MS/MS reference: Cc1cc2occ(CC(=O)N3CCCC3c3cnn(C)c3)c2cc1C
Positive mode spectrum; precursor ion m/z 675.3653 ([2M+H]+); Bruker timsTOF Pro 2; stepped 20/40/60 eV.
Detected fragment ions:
338.187	100	C20H24N3O2+
256.134	45	C16H18NO2+
70.066	37	C4H8N+
135.092	11	C8H11N2+
159.082	4	C11H11O+
